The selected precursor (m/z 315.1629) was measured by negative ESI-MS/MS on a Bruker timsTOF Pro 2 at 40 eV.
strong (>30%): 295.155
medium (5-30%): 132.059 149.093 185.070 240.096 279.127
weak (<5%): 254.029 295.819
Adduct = [M-H]-
Neutral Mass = 316.1699
Precursor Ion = C17H20FN4O-
Fragments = 295.155 C17H19N4O-
Formula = C17H21FN4O
Groups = amide; benzene ring; aryl fluoride
Smiles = CCCC(=O)Nc1cc(-c2nnc3n2CCCCC3)ccc1F
